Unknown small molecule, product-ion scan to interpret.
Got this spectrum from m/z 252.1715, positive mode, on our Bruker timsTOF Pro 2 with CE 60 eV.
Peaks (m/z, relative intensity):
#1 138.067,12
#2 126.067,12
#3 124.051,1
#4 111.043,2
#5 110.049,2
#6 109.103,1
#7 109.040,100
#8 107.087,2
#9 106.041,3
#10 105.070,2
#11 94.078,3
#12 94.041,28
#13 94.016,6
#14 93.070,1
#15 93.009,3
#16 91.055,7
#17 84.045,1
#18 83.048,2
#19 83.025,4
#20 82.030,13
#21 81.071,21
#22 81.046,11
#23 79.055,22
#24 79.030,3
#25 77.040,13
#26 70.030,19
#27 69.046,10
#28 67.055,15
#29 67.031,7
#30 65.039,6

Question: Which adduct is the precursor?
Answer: [M+H]+
Question: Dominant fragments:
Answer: 109.040 C5H5N2O+, 94.041 C4H4N3+, 79.055 C6H7+
Question: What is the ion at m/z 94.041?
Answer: C4H4N3+
Question: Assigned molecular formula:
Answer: C13H21N3O2
Question: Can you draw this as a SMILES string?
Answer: CC1CCCC(O)(CNc2nccc(OC)n2)C1
Question: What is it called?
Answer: 1-{[(4-methoxypyrimidin-2-yl)amino]methyl}-3-methylcyclohexan-1-ol
